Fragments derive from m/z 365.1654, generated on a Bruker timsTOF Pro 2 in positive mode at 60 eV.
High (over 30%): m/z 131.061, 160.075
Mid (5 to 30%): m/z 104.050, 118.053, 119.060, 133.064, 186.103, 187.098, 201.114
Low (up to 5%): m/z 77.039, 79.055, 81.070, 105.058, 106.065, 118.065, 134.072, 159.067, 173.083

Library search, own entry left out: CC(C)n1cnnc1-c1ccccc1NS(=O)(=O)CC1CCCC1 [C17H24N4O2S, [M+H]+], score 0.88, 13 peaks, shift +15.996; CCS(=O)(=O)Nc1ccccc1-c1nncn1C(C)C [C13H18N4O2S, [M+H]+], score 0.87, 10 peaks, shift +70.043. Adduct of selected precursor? [M+H]+. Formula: C17H24N4O3S. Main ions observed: 201.114 C11H13N4+, 187.098 C10H11N4+, 186.103 C11H12N3+, 81.070 C6H9+, 79.055 C6H7+. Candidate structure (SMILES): CC(C)n1cnnc1-c1ccccc1NS(=O)(=O)CC1CCCCO1.
